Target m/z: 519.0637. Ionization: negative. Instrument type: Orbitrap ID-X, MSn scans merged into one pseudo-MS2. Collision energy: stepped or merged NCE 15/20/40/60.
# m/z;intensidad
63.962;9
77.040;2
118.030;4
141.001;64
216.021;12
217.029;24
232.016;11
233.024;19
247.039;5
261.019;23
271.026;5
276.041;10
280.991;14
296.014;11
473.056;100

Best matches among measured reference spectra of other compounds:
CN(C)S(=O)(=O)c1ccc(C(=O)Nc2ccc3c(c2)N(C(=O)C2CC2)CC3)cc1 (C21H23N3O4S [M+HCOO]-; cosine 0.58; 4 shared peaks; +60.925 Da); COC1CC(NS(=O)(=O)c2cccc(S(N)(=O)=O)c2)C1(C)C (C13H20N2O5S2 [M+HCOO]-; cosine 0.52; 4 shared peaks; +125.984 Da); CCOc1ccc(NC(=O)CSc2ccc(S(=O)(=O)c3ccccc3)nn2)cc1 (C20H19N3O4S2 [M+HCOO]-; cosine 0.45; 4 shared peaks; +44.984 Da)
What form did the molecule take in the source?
[M+HCOO]-
Mass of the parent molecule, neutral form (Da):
474.0652
Formula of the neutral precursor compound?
C22H19ClN2O6S
Note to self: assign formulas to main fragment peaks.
473.056 C22H18ClN2O6S-, 296.014 C13H11ClNO3S-, 141.001 C6H5O2S-, 118.030 C7H4NO-, 63.962 O2S-
Assigned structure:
COc1ccc(Cl)cc1N(CC(=O)Nc1ccc2c(c1)OCO2)S(=O)(=O)c1ccccc1
